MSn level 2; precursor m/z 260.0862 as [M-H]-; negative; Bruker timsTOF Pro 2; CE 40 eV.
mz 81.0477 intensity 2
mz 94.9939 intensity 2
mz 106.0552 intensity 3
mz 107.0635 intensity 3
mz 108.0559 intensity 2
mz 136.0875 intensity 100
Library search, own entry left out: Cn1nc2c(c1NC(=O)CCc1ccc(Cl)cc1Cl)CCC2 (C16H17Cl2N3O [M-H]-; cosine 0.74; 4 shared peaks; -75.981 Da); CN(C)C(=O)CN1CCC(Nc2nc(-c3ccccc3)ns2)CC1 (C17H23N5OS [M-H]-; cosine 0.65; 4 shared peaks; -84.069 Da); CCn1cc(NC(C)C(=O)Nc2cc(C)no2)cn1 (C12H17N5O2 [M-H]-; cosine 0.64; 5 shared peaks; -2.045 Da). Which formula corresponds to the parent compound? C13H15N3OS. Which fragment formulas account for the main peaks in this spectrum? 136.0875 C7H10N3-. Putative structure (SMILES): O=C(Cc1cccs1)N1CCCC1c1ncc[nH]1.
